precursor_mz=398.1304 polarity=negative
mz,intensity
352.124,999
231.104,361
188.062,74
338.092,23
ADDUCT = [M+HCOO]-
FORMULA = C15H20FN5O2S
SMILES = CC(C)NS(=O)(=O)N1CCN(c2ncnc3c(F)cccc23)CC1
INSTRUMENT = Orbitrap ID-X
COLLISION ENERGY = NCE 20%
